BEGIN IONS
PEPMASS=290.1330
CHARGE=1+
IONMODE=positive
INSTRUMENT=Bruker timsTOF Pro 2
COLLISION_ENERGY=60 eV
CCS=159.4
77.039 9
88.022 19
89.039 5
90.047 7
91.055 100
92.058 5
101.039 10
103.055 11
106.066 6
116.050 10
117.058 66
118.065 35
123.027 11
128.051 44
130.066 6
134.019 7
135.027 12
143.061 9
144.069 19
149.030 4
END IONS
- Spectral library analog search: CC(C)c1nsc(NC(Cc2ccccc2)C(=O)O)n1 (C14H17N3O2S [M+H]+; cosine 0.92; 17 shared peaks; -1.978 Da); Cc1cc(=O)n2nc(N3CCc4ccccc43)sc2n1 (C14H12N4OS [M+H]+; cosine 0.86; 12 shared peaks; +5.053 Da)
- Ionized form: [M+H]+
- What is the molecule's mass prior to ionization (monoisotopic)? 289.1249
- Formula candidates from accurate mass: C12H20FN3O2S (-1.0 ppm), C15H19N3OS (+2.9 ppm), C11H19N3O6 (-5.7 ppm), C12H17F2N3O3 (+6.7 ppm); 27 CHNOPSFCl formulas within 10 ppm
- MolecularFormula: C15H19N3OS
- What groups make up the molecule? benzene ring; morpholine
- Report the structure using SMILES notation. CCc1nsc(N2CC(c3ccccc3)OCC2C)n1
